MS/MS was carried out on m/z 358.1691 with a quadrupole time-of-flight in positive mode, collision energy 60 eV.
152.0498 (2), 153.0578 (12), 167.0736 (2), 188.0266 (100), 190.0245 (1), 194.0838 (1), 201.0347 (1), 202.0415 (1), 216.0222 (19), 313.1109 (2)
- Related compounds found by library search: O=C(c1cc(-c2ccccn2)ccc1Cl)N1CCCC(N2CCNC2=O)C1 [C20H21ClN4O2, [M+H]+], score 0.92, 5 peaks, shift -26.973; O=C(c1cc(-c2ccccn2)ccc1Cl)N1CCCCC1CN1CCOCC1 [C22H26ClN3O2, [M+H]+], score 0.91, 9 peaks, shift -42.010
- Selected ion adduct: [M+H]+
- Assigned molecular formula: C20H24ClN3O
- What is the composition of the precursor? C20H25ClN3O+
- Structure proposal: CN(C)CC1CCCCN1C(=O)c1cc(-c2ccccn2)ccc1Cl
